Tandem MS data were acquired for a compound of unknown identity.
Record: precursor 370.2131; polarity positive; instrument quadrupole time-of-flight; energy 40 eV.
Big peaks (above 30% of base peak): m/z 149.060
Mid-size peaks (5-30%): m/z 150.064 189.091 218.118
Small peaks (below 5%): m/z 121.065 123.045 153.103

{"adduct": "[M+H]+", "formula": "C21H27N3O3", "smiles": "CN(C)Cc1cc(OC2CCN(Cc3ccc4c(c3)OCCO4)C2)ccn1", "name": "{[4-({1-[(2,3-dihydro-1,4-benzodioxin-6-yl)methyl]pyrrolidin-3-yl}oxy)pyridin-2-yl]methyl}dimethylamine"}
